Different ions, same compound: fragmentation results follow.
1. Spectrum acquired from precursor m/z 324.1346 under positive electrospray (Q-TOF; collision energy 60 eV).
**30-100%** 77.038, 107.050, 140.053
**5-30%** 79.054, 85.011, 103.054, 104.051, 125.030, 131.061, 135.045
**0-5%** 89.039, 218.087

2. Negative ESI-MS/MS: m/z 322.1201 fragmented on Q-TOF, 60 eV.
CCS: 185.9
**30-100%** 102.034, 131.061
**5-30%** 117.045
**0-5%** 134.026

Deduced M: 323.1273 from 324.1346 as [M+H]+, 323.1274 from 322.1201 as [M-H]-.
{"formula": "C18H17N3O3", "fragments": "from the [M-H]- precursor, 131.061 C8H7N2-, 117.045 C7H5N2-, 102.034 C7H4N-", "smiles": "CN(Cc1ccc(C(=O)O)cc1)C(=O)Cn1ncc2ccccc21"}
